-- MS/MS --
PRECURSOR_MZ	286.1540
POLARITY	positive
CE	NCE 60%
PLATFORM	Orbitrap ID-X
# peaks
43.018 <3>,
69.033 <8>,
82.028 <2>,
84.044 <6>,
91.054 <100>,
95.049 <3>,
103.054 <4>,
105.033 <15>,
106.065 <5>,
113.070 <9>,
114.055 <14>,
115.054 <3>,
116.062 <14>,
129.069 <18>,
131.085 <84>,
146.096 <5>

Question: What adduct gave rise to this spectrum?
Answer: [M+H]+
Question: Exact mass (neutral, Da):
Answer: 285.1477
Question: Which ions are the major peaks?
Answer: 131.085 C10H11+; 129.069 C10H9+; 91.054 C7H7+
Question: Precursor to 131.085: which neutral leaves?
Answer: C6H9N3O2
Question: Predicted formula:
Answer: C16H19N3O2
Question: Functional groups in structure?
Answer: urea; benzene ring; pyrrolidine
Question: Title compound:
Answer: N-[(5-methyl-1,2-oxazol-3-yl)methyl]-2-phenylpyrrolidine-1-carboxamide
Question: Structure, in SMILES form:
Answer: Cc1cc(CNC(=O)N2CCCC2c2ccccc2)no1
